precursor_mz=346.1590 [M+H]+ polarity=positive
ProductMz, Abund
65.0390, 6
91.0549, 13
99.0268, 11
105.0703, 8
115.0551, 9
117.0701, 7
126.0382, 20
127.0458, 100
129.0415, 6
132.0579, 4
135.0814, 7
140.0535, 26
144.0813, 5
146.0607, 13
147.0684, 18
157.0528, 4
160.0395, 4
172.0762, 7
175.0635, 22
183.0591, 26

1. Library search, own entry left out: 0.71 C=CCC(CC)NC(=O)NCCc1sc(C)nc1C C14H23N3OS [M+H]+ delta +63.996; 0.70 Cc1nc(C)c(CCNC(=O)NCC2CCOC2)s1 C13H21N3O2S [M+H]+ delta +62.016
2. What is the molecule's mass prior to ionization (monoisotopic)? 345.1511
3. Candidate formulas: C13H26F3N3S2 (-0.9 ppm), C12H22F3N3O5 (+1.6 ppm), C18H23N3O2S (+1.8 ppm), C20H24ClNO2 (+6.3 ppm); 57 CHNOPSFCl formulas within 10 ppm
4. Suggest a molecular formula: C18H23N3O2S
5. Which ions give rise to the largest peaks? 183.0591 C8H11N2OS+, 140.0535 C7H10NS+, 127.0458 C6H9NS+
6. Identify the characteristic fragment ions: 91.0549 = benzyl/tropylium
7. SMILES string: COc1cccc2c1CCN(C(=O)NCCc1sc(C)nc1C)C2
8. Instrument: Bruker timsTOF Pro 2
9. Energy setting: 60 eV
10. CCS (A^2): 170.7
